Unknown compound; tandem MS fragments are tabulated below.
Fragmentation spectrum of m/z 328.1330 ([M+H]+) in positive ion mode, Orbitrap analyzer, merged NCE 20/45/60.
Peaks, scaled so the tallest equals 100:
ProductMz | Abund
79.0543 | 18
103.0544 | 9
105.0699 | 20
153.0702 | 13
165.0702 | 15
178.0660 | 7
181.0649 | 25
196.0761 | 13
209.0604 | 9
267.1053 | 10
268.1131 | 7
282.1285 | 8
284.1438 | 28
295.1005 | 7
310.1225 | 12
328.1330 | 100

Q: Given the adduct [M+H]+, what is the neutral mass? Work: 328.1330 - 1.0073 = 327.1257 Da.
Mass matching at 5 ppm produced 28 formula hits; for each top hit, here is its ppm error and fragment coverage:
C12H15F2N7O2 +0.6 ppm, 100%
C22H17NO2 -0.6 ppm, 100%
C9H16F3N7O3 -2.9 ppm, 95%
Tie-break: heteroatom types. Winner C22H17NO2 (-0.6 ppm, RDBE 15); runner-up C12H15F2N7O2 needs more element kinds.
Going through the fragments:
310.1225 C22H16NO+, loss of water (H2O)
295.1005 C21H13NO+, loss of CH5O
284.1438 C21H18N+, loss of CO2
282.1285 C21H16N+, loss of CH2O2
267.1053 C20H13N+, loss of C2H5O2
196.0761 C13H10NO+, loss of C9H8O
178.0660 C13H8N+, loss of C9H10O2
105.0699 C8H9+, loss of C14H9NO2
103.0544 C8H7+, loss of C14H11NO2
The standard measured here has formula C22H17NO2 and structure Cc1ccc(-n2c(=O)c3ccccc3c3ccccc3c2=O)c(C)c1.
